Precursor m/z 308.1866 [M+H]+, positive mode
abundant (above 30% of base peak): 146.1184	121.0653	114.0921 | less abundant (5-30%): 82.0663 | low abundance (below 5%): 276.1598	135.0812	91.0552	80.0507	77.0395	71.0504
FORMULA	C17H25NO4
DIAGNOSTIC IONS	121.0653 = methoxybenzyl, 91.0552 = benzyl/tropylium, 77.0395 = phenyl
SMILES	COCC1CC(OC)CN1C(=O)CCc1ccc(OC)cc1
INSTRUMENT	Bruker timsTOF Pro 2
COLLISION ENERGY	40 eV
CCS	168.4
